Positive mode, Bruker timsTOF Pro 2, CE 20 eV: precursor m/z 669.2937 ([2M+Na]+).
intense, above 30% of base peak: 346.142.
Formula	C20H21NO3
Precursor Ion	C40H42N2NaO6+
Fragments	346.142 C20H21NNaO3+
